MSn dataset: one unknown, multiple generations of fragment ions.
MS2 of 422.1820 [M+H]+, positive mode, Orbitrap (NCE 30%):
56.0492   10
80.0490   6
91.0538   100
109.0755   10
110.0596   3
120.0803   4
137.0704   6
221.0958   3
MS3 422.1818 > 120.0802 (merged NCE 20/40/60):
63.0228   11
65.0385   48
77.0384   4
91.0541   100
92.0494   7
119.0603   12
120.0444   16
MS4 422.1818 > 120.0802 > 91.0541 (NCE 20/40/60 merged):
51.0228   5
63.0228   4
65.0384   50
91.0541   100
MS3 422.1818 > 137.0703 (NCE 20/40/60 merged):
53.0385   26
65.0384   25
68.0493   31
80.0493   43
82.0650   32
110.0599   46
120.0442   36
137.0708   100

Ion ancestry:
C22H24N5O4+ -(C14H14N4O4)-> C8H10N+ -(CH3N)-> C7H7+
C22H24N5O4+ -(C15H15N3O3)-> C7H9N2O+
formula	C22H23N5O4
smiles	O=C(NCC(=O)N1CC(n2cc(COc3ccccc3)nn2)C1)OCc1ccccc1
